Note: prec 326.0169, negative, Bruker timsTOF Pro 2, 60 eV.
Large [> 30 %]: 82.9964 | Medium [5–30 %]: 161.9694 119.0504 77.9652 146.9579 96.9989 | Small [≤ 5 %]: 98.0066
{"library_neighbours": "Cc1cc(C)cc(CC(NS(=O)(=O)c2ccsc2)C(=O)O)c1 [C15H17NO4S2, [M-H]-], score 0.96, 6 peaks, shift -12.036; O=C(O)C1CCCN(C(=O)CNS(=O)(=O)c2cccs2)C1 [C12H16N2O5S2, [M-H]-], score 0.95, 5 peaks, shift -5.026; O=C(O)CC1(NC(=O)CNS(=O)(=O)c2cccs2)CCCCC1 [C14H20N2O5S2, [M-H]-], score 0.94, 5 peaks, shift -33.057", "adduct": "[M-H]-", "neutral_mass": "327.0235", "candidate_formulas": "C13H13NO5S2 (+2.0 ppm), C14H9N5OS2 (-2.1 ppm), C13H5F4N3O3 (-7.7 ppm), C12H6N7O3P (-8.6 ppm); 91 CHNOPSFCl formulas within 10 ppm", "formula": "C13H13NO5S2", "precursor_ion": "C13H12NO5S2-", "smiles": "O=C(O)C(Cc1ccc(O)cc1)NS(=O)(=O)c1ccsc1", "name": "(2R)-3-(4-hydroxyphenyl)-2-(thiophene-3-sulfonamido)propanoic acid"}
